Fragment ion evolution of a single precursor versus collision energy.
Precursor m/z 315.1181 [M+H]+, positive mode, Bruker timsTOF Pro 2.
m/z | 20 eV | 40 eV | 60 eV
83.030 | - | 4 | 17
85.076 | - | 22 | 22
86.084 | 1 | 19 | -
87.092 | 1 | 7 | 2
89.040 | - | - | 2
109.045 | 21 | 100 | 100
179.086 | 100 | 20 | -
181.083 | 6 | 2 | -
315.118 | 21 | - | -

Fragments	109.045 C7H6F+, 86.084 C4H10N2+, 85.076 C4H9N2+
Formula	C14H19FN2O3S
Smiles	CCS(=O)(=O)N1CCN(C(=O)Cc2ccccc2F)CC1
